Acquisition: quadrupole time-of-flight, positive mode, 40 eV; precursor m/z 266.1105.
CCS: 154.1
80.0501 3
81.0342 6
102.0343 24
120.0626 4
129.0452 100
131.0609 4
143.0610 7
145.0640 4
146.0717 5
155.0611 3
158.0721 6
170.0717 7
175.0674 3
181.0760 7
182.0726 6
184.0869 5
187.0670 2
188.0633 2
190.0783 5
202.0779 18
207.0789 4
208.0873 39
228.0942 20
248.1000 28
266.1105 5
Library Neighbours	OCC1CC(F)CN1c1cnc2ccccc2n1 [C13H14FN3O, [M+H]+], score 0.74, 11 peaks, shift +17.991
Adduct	[M+H]+
Formula	C13H13F2N3O
Smiles	OCC1CC(F)(F)CN1c1cnc2ccccc2n1
